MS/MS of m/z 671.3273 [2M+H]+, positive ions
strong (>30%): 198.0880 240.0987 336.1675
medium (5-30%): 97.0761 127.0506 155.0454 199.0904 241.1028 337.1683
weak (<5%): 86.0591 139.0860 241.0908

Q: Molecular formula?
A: C15H21N5O4
Q: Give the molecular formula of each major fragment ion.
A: 198.0880 C8H12N3O3+, 155.0454 C6H7N2O3+, 139.0860 C7H11N2O+, 127.0506 C5H7N2O2+, 97.0761 C5H9N2+
Q: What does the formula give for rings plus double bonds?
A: 8
Q: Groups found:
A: amide; imide; urea; morpholine; pyrazole
Q: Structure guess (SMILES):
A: Cc1n[nH]c(C)c1C1COCCN1C(=O)CN1C(=O)CN(C)C1=O
Q: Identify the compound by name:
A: 3-{2-[3-(3,5-dimethyl-1H-pyrazol-4-yl)morpholin-4-yl]-2-oxoethyl}-1-methylimidazolidine-2,4-dione
Q: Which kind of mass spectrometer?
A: Bruker timsTOF Pro 2
Q: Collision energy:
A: 40 eV
Q: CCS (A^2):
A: 248.6
